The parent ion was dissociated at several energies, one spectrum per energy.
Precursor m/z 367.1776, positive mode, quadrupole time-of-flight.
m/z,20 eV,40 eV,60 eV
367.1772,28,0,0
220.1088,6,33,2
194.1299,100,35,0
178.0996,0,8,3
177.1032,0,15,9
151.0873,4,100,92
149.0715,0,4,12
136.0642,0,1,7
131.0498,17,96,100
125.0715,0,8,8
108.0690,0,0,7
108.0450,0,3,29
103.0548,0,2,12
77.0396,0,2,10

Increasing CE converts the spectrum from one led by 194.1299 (C10H16N3O+) to one led by 131.0498 (C9H7O+).
1. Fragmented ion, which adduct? [M+H]+
2. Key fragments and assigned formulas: 220.1088 C11H14N3O2+; 194.1299 C10H16N3O+; 177.1032 C10H13N2O+; 151.0873 C8H11N2O+; 149.0715 C8H9N2O+; 131.0498 C9H7O+; 108.0450 C6H6NO+; 103.0548 C8H7+
3. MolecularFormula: C20H22N4O3
4. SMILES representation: COc1ccnc(N2CCN(C(=O)NCc3cc4ccccc4o3)CC2)c1
